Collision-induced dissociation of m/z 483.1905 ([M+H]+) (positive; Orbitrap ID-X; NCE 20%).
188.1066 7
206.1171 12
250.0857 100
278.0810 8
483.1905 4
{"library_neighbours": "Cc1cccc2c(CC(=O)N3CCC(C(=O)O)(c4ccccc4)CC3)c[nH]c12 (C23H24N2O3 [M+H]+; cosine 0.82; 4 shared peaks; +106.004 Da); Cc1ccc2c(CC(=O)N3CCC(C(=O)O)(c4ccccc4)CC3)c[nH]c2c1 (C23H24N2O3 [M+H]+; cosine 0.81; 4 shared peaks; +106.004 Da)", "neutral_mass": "482.1842", "candidate_formulas": "C16H29Cl2FN10O2 (-0.8 ppm), C17H33Cl2N8O2P (-1.8 ppm), C29H26N2O5 (-2.0 ppm); 161 CHNOPSFCl formulas within 5 ppm", "formula": "C29H26N2O5", "rdbe": "18", "smiles": "CC1(C)CN(c2ccccc2)C(=O)C1OC(=O)C(Cc1ccccc1)N1C(=O)c2ccccc2C1=O"}
